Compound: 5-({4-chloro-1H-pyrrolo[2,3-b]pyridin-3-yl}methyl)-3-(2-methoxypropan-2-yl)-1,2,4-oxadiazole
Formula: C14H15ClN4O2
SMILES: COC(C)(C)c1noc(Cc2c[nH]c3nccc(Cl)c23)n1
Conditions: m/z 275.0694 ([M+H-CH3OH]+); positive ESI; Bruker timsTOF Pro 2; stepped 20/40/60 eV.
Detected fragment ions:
major, over 30%: 165.022 [C8H6ClN2+]. moderate, 5 to 30%: 102.034 [C7H4N+]	138.011. minor, up to 5%: 130.053 [C8H6N2+]	75.023	129.045 [C8H5N2+]	275.070 [C13H12ClN4O+]	111.995	193.017.
